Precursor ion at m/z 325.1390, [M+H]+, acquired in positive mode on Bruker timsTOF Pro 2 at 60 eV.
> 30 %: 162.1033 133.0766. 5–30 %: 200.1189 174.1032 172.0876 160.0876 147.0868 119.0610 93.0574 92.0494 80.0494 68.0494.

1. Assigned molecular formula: C14H15F3N6
2. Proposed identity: 2-cyclopropyl-4-methyl-6-[3-(trifluoromethyl)-5H,6H,7H,8H-[1,2,4]triazolo[4,3-a]pyrazin-7-yl]pyrimidine
3. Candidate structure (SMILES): Cc1cc(N2CCn3c(nnc3C(F)(F)F)C2)nc(C2CC2)n1
